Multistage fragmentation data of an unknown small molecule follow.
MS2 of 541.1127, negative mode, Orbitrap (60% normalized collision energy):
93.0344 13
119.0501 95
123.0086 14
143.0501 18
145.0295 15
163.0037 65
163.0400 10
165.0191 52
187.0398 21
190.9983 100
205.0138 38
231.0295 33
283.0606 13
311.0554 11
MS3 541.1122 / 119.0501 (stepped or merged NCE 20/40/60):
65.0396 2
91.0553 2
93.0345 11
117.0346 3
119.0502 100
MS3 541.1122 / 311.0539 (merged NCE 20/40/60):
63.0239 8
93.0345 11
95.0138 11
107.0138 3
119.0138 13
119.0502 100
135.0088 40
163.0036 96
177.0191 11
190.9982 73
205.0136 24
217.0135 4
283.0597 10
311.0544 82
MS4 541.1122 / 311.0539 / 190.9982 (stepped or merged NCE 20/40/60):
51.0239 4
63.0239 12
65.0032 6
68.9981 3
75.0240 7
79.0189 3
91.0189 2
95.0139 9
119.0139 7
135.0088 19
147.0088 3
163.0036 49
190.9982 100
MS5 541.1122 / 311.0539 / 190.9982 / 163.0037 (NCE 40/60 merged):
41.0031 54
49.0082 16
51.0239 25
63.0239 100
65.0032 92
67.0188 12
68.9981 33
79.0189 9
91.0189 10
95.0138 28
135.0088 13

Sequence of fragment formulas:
C30H21O10-, minus C22H14O9 gives C8H7O-
C30H21O10-, minus C13H10O4 gives C17H11O6-
1. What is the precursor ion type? [M-H]-
2. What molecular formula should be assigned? C30H22O10
3. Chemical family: Phenylpropanoids and polyketides > Flavonoids > Biflavonoids and polyflavonoids
4. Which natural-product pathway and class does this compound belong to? Shikimates and Phenylpropanoids > Flavonoids
5. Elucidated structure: O=C1CC(c2ccc(O)cc2)Oc2cc(O)c(-c3c(O)cc(O)c4c3OC(c3ccc(O)cc3)CC4=O)c(O)c21
6. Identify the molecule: Rhusflavone
7. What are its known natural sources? Toxicodendron succedaneum, Toxicodendron sylvestre
